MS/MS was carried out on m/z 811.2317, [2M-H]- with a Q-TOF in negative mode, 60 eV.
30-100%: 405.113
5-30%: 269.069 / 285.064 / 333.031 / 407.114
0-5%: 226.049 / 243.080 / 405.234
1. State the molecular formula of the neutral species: C19H22N2O6S
2. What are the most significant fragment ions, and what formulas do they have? 243.080 C10H15N2O3S-
3. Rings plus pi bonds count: 10
4. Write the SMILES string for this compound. CCN(CC)S(=O)(=O)c1ccc(O)c(NC(=O)c2cccc3c2OCCO3)c1
